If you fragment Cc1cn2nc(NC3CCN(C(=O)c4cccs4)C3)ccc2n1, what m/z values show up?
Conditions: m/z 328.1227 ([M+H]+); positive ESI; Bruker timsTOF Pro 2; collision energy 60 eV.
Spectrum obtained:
| m/z | rel. int. |
|---|---|
| 78.0349 | 3 |
| 81.0456 | 4 |
| 82.9958 | 4 |
| 95.0609 | 3 |
| 96.0453 | 3 |
| 107.0614 | 3 |
| 108.0598 | 3 |
| 110.9906 | 100 |
| 120.0686 | 3 |
| 122.0719 | 5 |
| 132.0564 | 8 |
| 133.0641 | 4 |
| 134.0727 | 7 |
| 149.0831 | 29 |
| 175.0987 | 4 |
| 187.0986 | 3 |
